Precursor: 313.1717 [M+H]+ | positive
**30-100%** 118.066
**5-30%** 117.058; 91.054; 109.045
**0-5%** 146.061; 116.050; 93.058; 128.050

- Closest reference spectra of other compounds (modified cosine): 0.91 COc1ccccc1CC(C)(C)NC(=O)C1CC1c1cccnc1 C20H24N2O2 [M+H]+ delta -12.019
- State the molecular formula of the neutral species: C19H21FN2O
- Which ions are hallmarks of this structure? 109.045 = fluorobenzyl
- double_bond_equivalents: 10
- Write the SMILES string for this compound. CC(C)(CNC(=O)C1CC1c1cccnc1)c1cccc(F)c1
- MS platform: Bruker timsTOF Pro 2
- Collision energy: 60 eV
- Collision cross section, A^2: 175.1
